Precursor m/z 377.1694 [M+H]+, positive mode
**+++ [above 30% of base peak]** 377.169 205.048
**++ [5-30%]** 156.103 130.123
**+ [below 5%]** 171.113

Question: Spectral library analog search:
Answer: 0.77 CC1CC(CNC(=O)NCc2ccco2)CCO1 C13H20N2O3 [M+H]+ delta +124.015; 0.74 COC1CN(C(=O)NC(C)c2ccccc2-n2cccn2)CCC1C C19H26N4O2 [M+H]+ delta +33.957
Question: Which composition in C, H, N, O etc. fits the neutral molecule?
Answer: C17H23F3N2O4
Question: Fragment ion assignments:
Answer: 205.048 C9H8F3O2+, 171.113 C8H15N2O2+, 156.103 C8H14NO2+, 130.123 C7H16NO+
Question: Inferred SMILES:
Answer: COc1cccc(OC(F)(F)F)c1CNC(=O)N1CC(C)C(C)(CO)C1
Question: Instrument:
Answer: Bruker timsTOF Pro 2
Question: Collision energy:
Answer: 20 eV
Question: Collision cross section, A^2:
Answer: 183.1
